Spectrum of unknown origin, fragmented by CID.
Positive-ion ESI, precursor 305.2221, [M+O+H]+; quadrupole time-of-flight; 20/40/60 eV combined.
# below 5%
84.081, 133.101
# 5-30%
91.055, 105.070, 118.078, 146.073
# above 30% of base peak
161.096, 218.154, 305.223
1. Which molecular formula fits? C18H28N2O
2. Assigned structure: CC(C)(C)c1ccc(C(=O)NCCCN2CCCC2)cc1
